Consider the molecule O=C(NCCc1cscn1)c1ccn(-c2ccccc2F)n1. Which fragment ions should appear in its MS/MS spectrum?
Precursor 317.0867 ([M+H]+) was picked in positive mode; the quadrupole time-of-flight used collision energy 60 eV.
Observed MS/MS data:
strong (>30%): 134.0406 189.0464 160.0436
medium (5-30%): 107.0294 141.0452 112.0218 114.0341 95.0294
Ion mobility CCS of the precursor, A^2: 174.6
